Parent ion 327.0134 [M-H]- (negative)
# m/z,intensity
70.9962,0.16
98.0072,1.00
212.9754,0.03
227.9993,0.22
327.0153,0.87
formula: C14H14Cl2N2OS
smiles: n1csc(C(=O)NC(C)(C)c2ccc(Cl)c(Cl)c2)c1C
instrument: Bruker timsTOF Pro 2
collision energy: 20 eV
ccs: 174.5
